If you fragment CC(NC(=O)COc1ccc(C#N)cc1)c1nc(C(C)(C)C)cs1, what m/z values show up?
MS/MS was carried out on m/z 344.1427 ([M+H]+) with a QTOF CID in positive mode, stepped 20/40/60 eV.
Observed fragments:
Big peaks (over 30%): [168.085; 344.143; 153.061]
Mid-size peaks (5 to 30%): [152.054; 138.038; 170.082]
Small peaks (up to 5%): [154.060; 112.022]
Ion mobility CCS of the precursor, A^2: 188.6
